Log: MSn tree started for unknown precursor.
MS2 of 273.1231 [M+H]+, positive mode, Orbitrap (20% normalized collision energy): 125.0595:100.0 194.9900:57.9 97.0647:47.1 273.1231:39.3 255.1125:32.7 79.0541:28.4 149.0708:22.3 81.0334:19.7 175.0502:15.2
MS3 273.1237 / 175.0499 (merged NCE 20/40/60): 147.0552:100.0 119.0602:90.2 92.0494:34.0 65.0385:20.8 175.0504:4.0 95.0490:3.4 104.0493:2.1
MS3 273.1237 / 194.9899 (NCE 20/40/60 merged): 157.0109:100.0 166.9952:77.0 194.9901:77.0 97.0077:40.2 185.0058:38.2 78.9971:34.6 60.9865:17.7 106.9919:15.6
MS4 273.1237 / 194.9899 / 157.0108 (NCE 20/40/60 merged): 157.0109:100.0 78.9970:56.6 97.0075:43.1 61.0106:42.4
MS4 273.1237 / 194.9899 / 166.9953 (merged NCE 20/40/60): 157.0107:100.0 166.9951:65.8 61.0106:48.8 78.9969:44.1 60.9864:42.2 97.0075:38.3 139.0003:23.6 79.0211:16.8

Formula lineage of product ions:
C15H17N2O3+, minus C6H10O gives C9H7N2O2+
Which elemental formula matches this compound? C15H16N2O3
Structure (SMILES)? O=C1CN(C(=O)C2CC3CCC2O3)c2ccccc2N1
